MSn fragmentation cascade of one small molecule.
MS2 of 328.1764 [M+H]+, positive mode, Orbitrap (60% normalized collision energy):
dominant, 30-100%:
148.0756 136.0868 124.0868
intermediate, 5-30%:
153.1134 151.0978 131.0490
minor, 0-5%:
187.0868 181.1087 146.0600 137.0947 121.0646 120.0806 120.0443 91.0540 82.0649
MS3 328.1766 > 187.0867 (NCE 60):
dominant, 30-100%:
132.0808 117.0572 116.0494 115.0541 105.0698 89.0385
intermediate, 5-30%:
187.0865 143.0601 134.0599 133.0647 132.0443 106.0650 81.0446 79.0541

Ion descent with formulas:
C17H22N5O2+ -(C6H11N3O)-> C11H11N2O+
Neutral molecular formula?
C17H21N5O2
Structural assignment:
O=C(NCc1nnc2n1CCCC2)C1NCCOc2ccccc21
